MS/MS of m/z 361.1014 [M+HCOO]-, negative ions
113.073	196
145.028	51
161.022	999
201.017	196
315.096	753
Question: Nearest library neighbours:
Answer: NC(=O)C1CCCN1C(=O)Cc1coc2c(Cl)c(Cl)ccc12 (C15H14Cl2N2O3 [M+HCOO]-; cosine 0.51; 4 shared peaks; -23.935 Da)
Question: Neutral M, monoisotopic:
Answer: 316.1035
Question: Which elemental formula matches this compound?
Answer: C14H15F3N2O3
Question: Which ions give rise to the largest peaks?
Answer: 315.096 C14H14F3N2O3-; 201.017 C9H4F3O2-; 161.022 C7H4F3O-; 145.028 C7H4F3-; 113.073 C5H9N2O-
Question: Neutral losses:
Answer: CH2O2 (formic acid from the adduct) to 315.096
Question: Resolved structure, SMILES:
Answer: NC(=O)C1CCN(C(=O)COc2cccc(C(F)(F)F)c2)C1
Question: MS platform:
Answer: Bruker timsTOF Pro 2
Question: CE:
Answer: 20/40/60 eV combined
Question: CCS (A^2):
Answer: 178.8
